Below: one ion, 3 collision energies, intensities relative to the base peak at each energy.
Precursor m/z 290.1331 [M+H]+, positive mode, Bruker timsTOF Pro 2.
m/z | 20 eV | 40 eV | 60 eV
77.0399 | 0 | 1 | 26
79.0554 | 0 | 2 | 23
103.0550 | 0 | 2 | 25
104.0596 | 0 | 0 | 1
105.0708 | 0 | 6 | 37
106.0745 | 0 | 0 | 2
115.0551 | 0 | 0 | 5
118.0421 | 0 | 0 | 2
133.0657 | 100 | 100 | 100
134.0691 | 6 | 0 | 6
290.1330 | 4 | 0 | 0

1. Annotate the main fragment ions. 133.0657 C9H9O+; 105.0708 C8H9+; 103.0550 C8H7+; 79.0554 C6H7+; 77.0399 C6H5+
2. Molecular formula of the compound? C15H19N3OS
3. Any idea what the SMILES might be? CC(C)(C)c1nnc(NCc2ccc3c(c2)CCO3)s1
4. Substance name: 5-tert-butyl-N-[(2,3-dihydro-1-benzofuran-5-yl)methyl]-1,3,4-thiadiazol-2-amine
